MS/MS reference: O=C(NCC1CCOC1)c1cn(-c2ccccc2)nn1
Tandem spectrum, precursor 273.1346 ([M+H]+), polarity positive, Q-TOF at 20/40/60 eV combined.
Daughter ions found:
Peak m/z: 144.0451, 116.0499, 118.0654, 77.0388, 89.0388, 273.1351, 91.0544, 146.0600, 217.1340, 145.0769, 104.0496, 83.0490, 132.0687, 161.0710, 106.0655
I(rel): 100, 36, 22, 22, 16, 12, 7, 7, 6, 4, 3, 3, 3, 2, 2
ann: -, -, -, C6H5+, -, C14H17N4O2+, -, -, -, -, -, C5H7O+, -, -, -
Collision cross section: 163.9
